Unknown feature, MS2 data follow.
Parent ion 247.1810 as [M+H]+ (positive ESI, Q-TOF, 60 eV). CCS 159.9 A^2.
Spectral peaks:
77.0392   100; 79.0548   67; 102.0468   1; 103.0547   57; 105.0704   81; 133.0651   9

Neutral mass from [M+H]+: 247.1810 - 1.0073 = 246.1737 Da.
Searched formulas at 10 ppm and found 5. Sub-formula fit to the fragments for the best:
C15H22N2O +2.1 ppm, 100%
C13H27O2P -4.6 ppm, 0%
C8H19FN8 +8.3 ppm, 24%
Note: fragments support C15H22N2O best. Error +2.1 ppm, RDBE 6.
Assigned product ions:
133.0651 C9H9O+, loss of C6H14N2
105.0704 C8H9+, loss of C7H14N2O
103.0547 C8H7+, loss of C7H16N2O
79.0548 C6H7+, loss of C9H16N2O
77.0392 C6H5+, loss of C9H18N2O; phenyl
The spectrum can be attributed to {[1-(2,4-dimethylbenzoyl)pyrrolidin-3-yl]methyl}(methyl)amine, C15H22N2O, CNCC1CCN(C(=O)c2ccc(C)cc2C)C1.
